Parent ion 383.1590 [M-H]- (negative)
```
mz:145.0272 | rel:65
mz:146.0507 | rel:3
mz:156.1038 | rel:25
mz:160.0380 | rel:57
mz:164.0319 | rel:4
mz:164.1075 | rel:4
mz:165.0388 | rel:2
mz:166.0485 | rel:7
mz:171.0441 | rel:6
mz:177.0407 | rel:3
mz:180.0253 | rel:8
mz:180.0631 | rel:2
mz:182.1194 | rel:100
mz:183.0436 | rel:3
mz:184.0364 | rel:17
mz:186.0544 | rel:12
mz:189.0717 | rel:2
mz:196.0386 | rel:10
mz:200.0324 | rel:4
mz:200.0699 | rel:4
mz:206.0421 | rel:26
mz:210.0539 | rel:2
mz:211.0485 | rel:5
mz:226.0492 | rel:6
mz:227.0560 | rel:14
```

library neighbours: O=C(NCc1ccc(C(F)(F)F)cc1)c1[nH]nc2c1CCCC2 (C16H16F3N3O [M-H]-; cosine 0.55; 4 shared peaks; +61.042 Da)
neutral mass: 384.1661
candidate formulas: C19H23F3N2O3 (+0.5 ppm), C13H25FN4O8 (+1.7 ppm), C15H27F3N4S2 (+8.7 ppm); 92 CHNOPSFCl formulas within 10 ppm
formula: C19H23F3N2O3
precursor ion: C19H22F3N2O3-
fragments: 206.0421 C11H6F2NO-, 160.0380 C7H5F3N-, 145.0272 C7H4F3-
smiles: O=C(O)CCC1CCCN(C2CCN(c3ccc(C(F)(F)F)cc3)C2=O)C1
name: 3-(1-{2-oxo-1-[4-(trifluoromethyl)phenyl]pyrrolidin-3-yl}piperidin-3-yl)propanoic acid
instrument: Bruker timsTOF Pro 2
collision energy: 60 eV
ccs: 188.2
